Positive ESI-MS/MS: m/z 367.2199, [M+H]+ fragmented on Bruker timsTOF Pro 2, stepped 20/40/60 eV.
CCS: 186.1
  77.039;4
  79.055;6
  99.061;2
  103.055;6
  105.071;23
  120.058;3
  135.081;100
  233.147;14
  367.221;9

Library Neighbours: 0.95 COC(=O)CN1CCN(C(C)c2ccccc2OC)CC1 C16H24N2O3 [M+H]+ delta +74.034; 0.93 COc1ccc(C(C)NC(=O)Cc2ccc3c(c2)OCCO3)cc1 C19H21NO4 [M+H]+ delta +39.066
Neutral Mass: 366.2119
Candidate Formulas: C20H28F2N2O2 (+2.0 ppm), C25H31Cl (+3.3 ppm), C17H32F2N2O2S (-7.2 ppm), C19H36ClFOS (-9.1 ppm), C19H36Cl2O2 (+9.3 ppm); 38 CHNOPSFCl formulas within 10 ppm
Formula: C20H28F2N2O2
Smiles: COc1ccccc1C(C)N1CCN(C(=O)C2(C(F)F)CCCC2)CC1
